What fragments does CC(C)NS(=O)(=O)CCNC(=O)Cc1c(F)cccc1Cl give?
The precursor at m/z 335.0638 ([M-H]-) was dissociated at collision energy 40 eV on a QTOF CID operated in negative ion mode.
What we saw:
strong (>30%): 166.0064 143.0064
medium (5-30%): 136.0428 122.0274 165.0700 121.0192 180.0214 208.0168
CCS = 173.7
